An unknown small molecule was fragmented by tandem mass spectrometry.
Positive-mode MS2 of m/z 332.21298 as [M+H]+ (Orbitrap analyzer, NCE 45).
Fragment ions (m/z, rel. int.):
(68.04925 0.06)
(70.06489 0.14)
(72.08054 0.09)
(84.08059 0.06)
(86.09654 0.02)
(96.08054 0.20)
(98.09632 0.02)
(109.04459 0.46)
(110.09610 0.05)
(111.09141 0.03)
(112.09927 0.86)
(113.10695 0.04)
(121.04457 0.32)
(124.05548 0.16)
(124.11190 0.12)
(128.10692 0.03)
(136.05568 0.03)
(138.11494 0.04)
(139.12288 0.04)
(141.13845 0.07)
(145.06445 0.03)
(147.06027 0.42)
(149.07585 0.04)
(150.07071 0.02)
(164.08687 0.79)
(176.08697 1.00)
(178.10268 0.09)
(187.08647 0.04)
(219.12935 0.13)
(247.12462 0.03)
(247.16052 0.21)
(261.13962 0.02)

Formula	C19H26FN3O
Smiles	O=C(NC1CC1)C(c1ccc(F)cc1)N1CCC(N2CCCC2)C1
